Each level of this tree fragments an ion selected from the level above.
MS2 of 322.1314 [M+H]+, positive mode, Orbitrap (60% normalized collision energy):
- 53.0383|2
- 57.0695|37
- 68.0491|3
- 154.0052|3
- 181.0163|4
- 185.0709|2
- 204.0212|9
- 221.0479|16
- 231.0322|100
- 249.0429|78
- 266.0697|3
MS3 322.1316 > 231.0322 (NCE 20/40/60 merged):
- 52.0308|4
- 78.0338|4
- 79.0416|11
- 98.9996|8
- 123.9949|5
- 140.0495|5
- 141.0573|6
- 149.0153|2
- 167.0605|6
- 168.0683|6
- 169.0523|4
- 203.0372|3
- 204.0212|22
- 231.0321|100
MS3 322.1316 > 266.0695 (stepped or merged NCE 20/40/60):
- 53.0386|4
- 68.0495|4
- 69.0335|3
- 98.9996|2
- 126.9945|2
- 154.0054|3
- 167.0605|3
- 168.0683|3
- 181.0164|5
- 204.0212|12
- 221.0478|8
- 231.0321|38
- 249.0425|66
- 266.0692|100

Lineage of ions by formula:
C16H21ClN3O2+ -(C4H13NO)-> C12H8ClN2O+
C16H21ClN3O2+ -(C4H8)-> C12H13ClN3O2+
{"formula": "C16H20ClN3O2", "smiles": "o1c(N2CCC(C(=O)NC(C)(C)C)C2)nc2ccc(Cl)cc12", "name": "N-tert-butyl-1-(6-chloro-1,3-benzoxazol-2-yl)pyrrolidine-3-carboxamide"}
